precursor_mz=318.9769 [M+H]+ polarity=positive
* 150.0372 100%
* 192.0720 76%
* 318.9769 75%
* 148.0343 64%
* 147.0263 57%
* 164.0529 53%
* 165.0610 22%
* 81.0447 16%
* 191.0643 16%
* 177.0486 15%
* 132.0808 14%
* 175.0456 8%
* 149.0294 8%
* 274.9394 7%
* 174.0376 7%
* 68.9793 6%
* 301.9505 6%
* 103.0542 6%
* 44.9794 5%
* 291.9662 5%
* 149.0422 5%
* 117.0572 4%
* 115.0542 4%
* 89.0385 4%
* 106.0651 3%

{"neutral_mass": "317.9688", "formula": "C10H11IN2S", "groups": "thiophene", "smiles": "Cc1sc(C)c(C2C=CNC=N2)c1I", "instrument": "Orbitrap ID-X, MSn scans merged into one pseudo-MS2", "collision_energy": "stepped or merged NCE 20/40/45/60"}
